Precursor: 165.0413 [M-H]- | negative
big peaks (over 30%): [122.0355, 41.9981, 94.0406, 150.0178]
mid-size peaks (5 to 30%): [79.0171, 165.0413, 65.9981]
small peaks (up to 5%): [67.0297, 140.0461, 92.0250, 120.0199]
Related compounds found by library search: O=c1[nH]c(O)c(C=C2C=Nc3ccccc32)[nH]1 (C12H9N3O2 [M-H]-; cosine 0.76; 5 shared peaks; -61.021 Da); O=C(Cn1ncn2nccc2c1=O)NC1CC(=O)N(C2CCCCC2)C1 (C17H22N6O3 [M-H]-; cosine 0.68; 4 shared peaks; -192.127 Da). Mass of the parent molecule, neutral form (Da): 166.0491. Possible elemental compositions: C6H14OS2 (-0.2 ppm), C6H6N4O2 (-3.0 ppm). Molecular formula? C6H6N4O2. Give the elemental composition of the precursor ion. C6H5N4O2-. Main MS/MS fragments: 150.0178 C5H2N4O2-; 41.9981 CNO-. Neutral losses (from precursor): CH3 (a methyl radical) to 150.0178. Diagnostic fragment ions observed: 41.9981 = cyanate. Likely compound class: Purines and purine derivatives. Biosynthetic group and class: Alkaloids / Pseudoalkaloids. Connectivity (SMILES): Cn1c(=O)[nH]c(=O)c2[nH]cnc21. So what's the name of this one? 3-Methylxanthine. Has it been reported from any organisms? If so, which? Symplegma rubra. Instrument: Orbitrap ID-X. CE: 45% (normalized).
